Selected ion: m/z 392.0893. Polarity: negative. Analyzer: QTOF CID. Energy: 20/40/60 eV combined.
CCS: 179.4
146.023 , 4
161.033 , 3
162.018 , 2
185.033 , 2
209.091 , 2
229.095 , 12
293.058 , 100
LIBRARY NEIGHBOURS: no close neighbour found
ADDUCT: [M+HCOO]-
NEUTRAL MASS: 347.0915
FORMULA: C14H16F3N3O2S
RDBE: 7
GROUPS: nitrile, sulfonamide, pyridine, trifluoromethyl
SMILES: CC(C1CC1)N(CCC#N)S(=O)(=O)c1ccc(C(F)(F)F)nc1
NAME: N-(2-cyanoethyl)-N-(1-cyclopropylethyl)-6-(trifluoromethyl)pyridine-3-sulfonamide
